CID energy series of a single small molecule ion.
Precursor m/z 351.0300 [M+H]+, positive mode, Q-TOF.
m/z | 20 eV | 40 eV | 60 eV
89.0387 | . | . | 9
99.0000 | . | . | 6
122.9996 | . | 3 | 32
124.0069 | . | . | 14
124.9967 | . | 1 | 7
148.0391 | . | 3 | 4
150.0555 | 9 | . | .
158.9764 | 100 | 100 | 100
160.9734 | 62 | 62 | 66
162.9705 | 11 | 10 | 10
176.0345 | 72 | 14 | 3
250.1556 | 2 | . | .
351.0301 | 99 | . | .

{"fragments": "176.0345 C9H6NO3+; 158.9764 C7H5Cl2+; 124.0069 C7H5Cl+; 122.9996 C7H4Cl+", "formula": "C16H12Cl2N2O3", "smiles": "O=C1COc2ccc(C(=O)NCc3ccc(Cl)cc3Cl)cc2N1"}
